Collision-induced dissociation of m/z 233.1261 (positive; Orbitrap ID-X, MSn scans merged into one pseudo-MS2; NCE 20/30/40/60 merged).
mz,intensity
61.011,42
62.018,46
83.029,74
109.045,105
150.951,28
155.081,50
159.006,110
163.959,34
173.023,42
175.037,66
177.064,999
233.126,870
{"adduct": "[M+Na]+", "formula": "C11H18N2O2", "precursor_ion": "C11H18N2NaO2+", "smiles": "CC(C)c1cc(C(=O)O)nn1C(C)(C)C", "name": "1-tert-butyl-5-(propan-2-yl)-1H-pyrazole-3-carboxylic acid"}
